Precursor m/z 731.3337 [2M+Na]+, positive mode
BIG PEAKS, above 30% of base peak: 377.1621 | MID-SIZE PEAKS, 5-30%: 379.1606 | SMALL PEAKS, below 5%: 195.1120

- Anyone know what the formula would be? C16H26N4O3S
- Determine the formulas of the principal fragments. 377.1621 C16H26N4NaO3S+
- how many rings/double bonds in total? 6
- Structural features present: lactam; methoxy; urea; thiazole
- Compound: 4-(2-methoxyethyl)-N-[2-(5-methyl-1,3-thiazol-2-yl)propyl]-3-oxo-1,4-diazepane-1-carboxamide
- Translate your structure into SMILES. C1CCN(CCOC)C(=O)CN1C(=O)NCC(C)c1ncc(C)s1
- Instrument: Bruker timsTOF Pro 2
- Collision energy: 40 eV
- CCS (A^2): 271.1
